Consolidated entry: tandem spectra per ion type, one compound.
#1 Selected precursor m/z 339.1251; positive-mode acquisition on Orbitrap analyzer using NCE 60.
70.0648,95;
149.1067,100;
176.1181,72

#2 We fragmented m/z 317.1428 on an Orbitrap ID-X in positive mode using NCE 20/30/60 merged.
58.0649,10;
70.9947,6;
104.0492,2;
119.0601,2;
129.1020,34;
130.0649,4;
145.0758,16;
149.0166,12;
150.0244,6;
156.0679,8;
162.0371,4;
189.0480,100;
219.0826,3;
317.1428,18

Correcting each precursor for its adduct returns 316.1359 from 339.1251 as [M+Na]+, 316.1355 from 317.1428 as [M+H]+.
{"formula": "C16H20N4OS", "fragments": "from the [M+H]+ precursor, 189.0480 C10H9N2S+; 150.0244 C7H6N2S+; 149.0166 C7H5N2S+; 129.1020 C6H13N2O+; 58.0649 C3H8N+", "smiles": "CN1CCC(N(C)Cc2csc(Nc3ccccc3)n2)C1=O"}
